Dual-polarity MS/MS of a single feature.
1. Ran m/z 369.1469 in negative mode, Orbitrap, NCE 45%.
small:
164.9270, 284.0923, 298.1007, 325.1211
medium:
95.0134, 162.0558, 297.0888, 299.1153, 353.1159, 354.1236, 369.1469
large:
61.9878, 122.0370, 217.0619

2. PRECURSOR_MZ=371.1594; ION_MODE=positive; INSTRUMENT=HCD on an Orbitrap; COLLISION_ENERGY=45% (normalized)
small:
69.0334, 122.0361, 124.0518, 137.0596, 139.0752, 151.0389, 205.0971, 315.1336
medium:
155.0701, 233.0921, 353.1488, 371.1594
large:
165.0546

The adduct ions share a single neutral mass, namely 370.1542 from 369.1469 as [M-H]-, 370.1521 from 371.1594 as [M+H]+.
- Which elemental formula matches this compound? C20H22N2O5
- Product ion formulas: from the [M-H]- precursor, 354.1236 C19H18N2O5-; 353.1159 C19H17N2O5-; 217.0619 C11H9N2O3-; 162.0558 C9H8NO2-; 122.0370 C7H6O2-
- Give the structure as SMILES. COc1cc(OC)cc(C(=O)Nc2ccc(N3CCCC3=O)c(OC)c2)c1
